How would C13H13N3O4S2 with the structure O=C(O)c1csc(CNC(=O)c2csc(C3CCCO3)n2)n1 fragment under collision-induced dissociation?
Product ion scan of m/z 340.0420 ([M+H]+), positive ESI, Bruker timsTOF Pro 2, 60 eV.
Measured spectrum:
strong (>30%): 71.0498 [C4H7O+] 111.9855 [C4H2NOS+] 182.0276 [C8H8NO2S+]
medium (5-30%): 92.0500 98.0061 [C4H4NS+] 136.0220 [C7H6NS+] 141.9966 [C5H4NO2S+] 194.0101
